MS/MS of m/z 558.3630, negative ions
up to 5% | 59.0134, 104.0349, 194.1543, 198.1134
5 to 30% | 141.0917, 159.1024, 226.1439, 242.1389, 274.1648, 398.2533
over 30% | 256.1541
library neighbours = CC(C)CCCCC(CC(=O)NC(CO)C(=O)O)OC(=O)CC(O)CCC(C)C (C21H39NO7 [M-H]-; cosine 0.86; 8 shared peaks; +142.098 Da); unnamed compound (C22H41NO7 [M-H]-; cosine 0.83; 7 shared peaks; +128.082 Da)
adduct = [M-H]-
neutral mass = 559.3720
candidate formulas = C26H50F5N5S (-0.8 ppm), C29H53NO9 (-3.1 ppm), C26H53F3N3O4P (-4.1 ppm), C30H57NO4S2 (-4.7 ppm), C37H45N5 (+5.0 ppm); 58 CHNOPSFCl formulas within 5 ppm
formula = C29H53NO9
fragments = 398.2533 C21H36NO6-; 274.1648 C13H24NO5-; 256.1541 C13H22NO4-; 242.1389 C12H20NO4-; 226.1439 C12H20NO3-; 159.1024 C8H15O3-; 141.0917 C8H13O2-; 104.0349 C3H6NO3-
groups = carboxylic acid; ester; amide; alcohol
smiles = CC(C)CCC(O)CC(=O)OC(CCC(C)C)CC(=O)OC(CCCCC(C)C)CC(=O)NC(CO)C(=O)O
name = 3-hydroxy-2-[3-[3-(3-hydroxy-6-methylheptanoyl)oxy-6-methylheptanoyl]oxy-8-methylnonanoyl]amino]propanoic acid
instrument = Orbitrap ID-X
collision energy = NCE 30%
